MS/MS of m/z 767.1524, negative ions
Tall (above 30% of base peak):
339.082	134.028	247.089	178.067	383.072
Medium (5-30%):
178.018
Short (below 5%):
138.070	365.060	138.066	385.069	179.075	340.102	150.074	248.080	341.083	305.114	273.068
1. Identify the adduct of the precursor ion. [2M-H]-
2. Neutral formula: C16H17FN2O6S
3. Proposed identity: 4-[1-(4-fluorophenyl)-2-oxopyrrolidine-3-carbonyl]-1,1-dioxo-1lambda6-thiomorpholine-3-carboxylic acid
4. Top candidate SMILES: O=C(O)C1CS(=O)(=O)CCN1C(=O)C1CCN(c2ccc(F)cc2)C1=O
5. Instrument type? Bruker timsTOF Pro 2
6. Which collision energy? 40 eV
7. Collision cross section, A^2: 257.8
